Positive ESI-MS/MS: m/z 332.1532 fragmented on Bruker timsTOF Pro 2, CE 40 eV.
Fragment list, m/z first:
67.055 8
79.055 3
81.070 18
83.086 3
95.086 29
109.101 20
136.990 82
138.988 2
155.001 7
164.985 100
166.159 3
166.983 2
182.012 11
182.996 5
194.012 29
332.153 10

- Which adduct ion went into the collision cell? [M+H]+
- Which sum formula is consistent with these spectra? C18H22ClN3O
- Name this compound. 6-{9-azaspiro[5.6]dodecane-9-carbonyl}-5-chloropyridine-3-carbonitrile
- Inferred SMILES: N#Cc1cnc(C(=O)N2CCCC3(CCCCC3)CC2)c(Cl)c1
